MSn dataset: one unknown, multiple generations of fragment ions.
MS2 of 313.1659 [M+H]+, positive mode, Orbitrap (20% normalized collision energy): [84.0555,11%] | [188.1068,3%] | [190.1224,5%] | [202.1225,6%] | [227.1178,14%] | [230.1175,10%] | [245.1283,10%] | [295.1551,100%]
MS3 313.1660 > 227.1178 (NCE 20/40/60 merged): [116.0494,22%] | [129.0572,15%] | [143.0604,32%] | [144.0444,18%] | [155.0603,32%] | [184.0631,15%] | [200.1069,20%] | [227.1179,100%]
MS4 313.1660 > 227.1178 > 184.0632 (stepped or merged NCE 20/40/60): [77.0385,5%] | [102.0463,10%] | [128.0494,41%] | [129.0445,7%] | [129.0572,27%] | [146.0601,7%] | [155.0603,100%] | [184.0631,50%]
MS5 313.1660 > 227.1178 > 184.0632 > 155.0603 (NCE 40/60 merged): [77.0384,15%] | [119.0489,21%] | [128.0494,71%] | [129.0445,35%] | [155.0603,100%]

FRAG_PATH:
C17H21N4O2+ -(C3H6N2O)-> C14H15N2O+ -(C3H7)-> C11H8N2O+ -(CHO)-> C10H7N2+
1. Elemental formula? C17H20N4O2
2. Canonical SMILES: CC(C)Cn1ccc2c(OCC(=O)Nc3ccn[nH]3)cccc21
3. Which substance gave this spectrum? 2-((1-isobutyl-1H-indol-4-yl)oxy)-N-(1H-pyrazol-3-yl)acetamide
